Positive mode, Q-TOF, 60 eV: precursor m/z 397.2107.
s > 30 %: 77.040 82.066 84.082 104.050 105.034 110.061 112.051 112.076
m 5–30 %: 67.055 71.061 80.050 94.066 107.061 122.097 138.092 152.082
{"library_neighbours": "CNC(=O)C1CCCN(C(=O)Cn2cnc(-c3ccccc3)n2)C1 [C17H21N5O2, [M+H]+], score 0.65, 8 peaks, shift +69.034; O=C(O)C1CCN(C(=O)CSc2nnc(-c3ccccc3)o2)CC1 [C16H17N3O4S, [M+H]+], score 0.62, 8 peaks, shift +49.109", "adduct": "[M+H]+", "formula": "C19H24N8O2", "precursor_ion": "C19H25N8O2+", "fragments": "122.097 C8H12N+; 112.076 C6H10NO+; 112.051 C4H6N3O+; 110.061 C6H8NO+; 84.082 C5H10N+; 82.066 C5H8N+; 80.050 C5H6N+; 77.040 C6H5+", "groups": "amide; benzene ring; piperidine", "smiles": "CC(C(=O)N1CCC(c2nc(N(C)C)no2)CC1)n1nnc(-c2ccccc2)n1"}
